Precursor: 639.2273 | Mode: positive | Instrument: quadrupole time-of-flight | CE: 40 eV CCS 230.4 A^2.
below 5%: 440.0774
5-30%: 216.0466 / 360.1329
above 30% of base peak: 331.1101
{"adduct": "[2M+Na]+", "neutral_mass": "308.1195", "formula": "C15H20N2O3S"}
